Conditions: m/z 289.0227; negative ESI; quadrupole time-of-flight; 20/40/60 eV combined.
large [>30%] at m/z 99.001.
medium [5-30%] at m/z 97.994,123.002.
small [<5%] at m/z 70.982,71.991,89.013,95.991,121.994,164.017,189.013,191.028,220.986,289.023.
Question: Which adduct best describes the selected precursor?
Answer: [M-H]-
Question: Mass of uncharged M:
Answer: 290.0296
Question: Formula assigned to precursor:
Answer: C12H9N4OS2-
Question: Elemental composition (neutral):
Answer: C12H10N4OS2
Question: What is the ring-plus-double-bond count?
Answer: 10
Question: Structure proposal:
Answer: N#Cc1ccsc1N1CCC(Sc2ncc[nH]2)C1=O
